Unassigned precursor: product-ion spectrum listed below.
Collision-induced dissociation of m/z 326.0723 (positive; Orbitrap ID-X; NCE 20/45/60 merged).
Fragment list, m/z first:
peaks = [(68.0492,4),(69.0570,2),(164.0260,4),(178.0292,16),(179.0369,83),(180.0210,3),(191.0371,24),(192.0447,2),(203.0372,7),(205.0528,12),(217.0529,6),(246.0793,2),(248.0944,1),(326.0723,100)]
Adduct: [M+H]+
Precursor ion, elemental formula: C14H17ClN3O2S+
For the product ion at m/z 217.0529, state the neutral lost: C2H7NO2S
Give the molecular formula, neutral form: C14H16ClN3O2S
Double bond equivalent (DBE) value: 8
Structure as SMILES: CS(=O)(=O)N1CCN(c2ccc3cc(Cl)ccc3n2)CC1
